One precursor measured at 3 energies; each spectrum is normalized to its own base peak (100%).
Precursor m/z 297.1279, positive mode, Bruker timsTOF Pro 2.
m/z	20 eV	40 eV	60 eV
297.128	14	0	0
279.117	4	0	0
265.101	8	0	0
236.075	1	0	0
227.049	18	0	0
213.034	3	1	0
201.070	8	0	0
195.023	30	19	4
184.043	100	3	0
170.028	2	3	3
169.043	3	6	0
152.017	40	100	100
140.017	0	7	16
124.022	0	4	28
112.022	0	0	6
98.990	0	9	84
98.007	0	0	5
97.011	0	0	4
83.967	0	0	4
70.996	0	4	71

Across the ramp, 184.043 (C8H10NO2S+) is the base peak at the low end and 152.017 (C7H6NOS+) at the high end.
Adduct	[M+H]+
Fragments	227.049 C9H11N2O3S+, 195.023 C8H7N2O2S+, 184.043 C8H10NO2S+, 152.017 C7H6NOS+, 140.017 C6H6NOS+, 124.022 C6H6NS+
Formula	C14H20N2O3S
Smiles	COC(=O)c1nc(CCNC(=O)C(C)C2CC2)sc1C
